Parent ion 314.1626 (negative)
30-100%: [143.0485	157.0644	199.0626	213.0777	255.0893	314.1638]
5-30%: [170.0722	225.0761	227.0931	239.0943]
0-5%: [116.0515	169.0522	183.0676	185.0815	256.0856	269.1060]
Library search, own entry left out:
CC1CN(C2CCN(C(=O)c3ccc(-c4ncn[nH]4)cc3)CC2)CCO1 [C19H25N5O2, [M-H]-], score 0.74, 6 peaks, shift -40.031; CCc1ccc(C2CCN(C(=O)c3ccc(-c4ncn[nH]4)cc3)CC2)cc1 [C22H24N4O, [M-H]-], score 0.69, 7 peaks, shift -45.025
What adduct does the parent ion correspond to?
[M-H]-
What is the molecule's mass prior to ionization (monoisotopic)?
315.1695
Which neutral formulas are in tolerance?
C16H21N5O2 (+1.1 ppm), C11H21F4N5O (+5.2 ppm), C10H23F2N5O4 (-6.1 ppm), C16H26FNO2S (+9.7 ppm); 24 CHNOPSFCl formulas within 10 ppm
Give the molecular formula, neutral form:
C16H21N5O2
Which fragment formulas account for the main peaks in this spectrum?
255.0893 C13H11N4O2-; 239.0943 C13H11N4O-; 227.0931 C12H11N4O-; 213.0777 C11H9N4O-; 199.0626 C10H7N4O-
What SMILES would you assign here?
CN(C)CC1CN(C(=O)c2ccc(-c3ncn[nH]3)cc2)CCO1
Instrument:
Bruker timsTOF Pro 2
Collision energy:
40 eV
CCS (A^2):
185.6
